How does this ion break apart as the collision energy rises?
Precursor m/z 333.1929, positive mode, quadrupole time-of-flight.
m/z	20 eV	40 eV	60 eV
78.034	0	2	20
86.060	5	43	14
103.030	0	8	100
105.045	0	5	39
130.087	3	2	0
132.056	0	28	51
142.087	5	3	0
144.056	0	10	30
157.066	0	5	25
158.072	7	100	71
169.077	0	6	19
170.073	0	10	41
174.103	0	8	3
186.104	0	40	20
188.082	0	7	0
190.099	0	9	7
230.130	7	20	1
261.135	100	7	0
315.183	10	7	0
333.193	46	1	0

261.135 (C13H17N4O2+) is most intense at low collision energy but is overtaken by 103.030 (C6H3N2+) at high collision energy.
adduct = [M+H]+
fragments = 315.183 C17H23N4O2+; 261.135 C13H17N4O2+; 230.130 C13H16N3O+; 186.104 C11H12N3+; 170.073 C10H8N3+; 169.077 C11H9N2+; 158.072 C9H8N3+; 144.056 C8H6N3+
formula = C17H24N4O3
smiles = O(CC(=O)N(C)C)CC1CN(c2ncccc2C#N)CC(C)(C)O1
